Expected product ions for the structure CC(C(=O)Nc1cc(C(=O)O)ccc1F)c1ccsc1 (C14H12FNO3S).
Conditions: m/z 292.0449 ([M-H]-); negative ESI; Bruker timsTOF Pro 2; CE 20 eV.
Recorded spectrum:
strong (>30%): 228.0495
medium (5-30%): 292.0454 [C14H11FNO3S-] 248.0560 [C13H11FNOS-] 272.0390 [C14H10NO3S-]
weak (<5%): 110.0419 [C6H5FN-]
